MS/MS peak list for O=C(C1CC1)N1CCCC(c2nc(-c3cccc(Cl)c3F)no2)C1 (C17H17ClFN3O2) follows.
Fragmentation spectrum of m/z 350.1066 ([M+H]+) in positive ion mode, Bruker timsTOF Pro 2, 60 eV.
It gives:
* ion at 69.034, 44
* ion at 82.066, 12
* ion at 84.081, 100
* ion at 112.076, 10
* ion at 162.059, 9
* ion at 183.012, 11
* ion at 189.083, 8
* ion at 190.091, 21
Ion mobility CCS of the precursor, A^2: 174.3
